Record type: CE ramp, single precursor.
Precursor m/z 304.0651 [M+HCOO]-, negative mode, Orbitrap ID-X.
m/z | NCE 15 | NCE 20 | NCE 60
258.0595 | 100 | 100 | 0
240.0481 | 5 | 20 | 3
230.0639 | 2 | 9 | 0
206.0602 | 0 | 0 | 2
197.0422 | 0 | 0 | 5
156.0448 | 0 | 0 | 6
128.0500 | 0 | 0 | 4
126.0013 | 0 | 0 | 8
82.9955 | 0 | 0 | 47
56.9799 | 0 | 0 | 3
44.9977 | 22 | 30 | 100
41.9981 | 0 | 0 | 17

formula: C14H13NO2S
smiles: O=C(NC1c2ccccc2CC1O)c1ccsc1
